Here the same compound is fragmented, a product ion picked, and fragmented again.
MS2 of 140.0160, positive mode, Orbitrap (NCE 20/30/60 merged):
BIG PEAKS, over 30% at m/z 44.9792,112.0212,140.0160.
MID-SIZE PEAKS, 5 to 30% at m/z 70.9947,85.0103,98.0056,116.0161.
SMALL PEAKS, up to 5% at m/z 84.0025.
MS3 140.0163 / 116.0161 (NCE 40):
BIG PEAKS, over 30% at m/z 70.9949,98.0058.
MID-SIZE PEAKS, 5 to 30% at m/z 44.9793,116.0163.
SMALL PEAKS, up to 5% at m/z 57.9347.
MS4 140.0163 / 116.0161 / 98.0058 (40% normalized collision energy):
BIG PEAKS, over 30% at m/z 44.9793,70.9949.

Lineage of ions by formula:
C6H6NOS+, minus C2 gives C4H6NOS+, minus H2O gives C4H4NS+
adduct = [M+H-H2O]+
formula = C6H7NO2S
smiles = O=C(O)CCc1cscn1
name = 3-(1,3-thiazol-4-yl)propanoic acid
